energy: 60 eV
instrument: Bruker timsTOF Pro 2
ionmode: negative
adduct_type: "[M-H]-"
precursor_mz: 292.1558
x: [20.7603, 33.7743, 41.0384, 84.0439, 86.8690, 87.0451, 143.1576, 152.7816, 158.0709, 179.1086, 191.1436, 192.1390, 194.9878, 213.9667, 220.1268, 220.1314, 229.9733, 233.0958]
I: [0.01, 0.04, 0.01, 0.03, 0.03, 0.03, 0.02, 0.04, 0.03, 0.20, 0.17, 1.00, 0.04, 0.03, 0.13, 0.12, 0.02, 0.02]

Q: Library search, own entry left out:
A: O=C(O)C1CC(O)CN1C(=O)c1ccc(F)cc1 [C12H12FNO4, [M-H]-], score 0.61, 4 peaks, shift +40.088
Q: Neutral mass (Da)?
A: 293.1627
Q: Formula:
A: C16H23NO4
Q: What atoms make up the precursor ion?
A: C16H22NO4-
Q: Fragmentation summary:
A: 192.1390 C12H18NO-, 87.0451 C4H7O2-
Q: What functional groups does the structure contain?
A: carboxylic acid; amide; alcohol; pyrrolidine
Q: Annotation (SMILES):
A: O=C(O)C1CC(O)CN1C(=O)C12CC3CC(CC(C3)C1)C2
Q: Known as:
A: (2S,4R)-1-(adamantane-1-carbonyl)-4-hydroxypyrrolidine-2-carboxylic acid
